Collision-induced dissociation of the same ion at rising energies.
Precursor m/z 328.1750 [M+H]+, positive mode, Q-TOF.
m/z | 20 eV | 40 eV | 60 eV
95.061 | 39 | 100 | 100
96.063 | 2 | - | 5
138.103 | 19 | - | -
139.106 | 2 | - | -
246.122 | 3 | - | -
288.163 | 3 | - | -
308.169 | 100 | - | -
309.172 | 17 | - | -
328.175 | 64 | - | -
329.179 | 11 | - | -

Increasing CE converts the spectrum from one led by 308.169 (C15H20F2N5+) to one led by 95.061 (C5H7N2+).
{"formula": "C15H20F3N5", "smiles": "CN(Cc1cnn(C)c1)CC1CCc2nc(C(F)(F)F)cn2C1"}
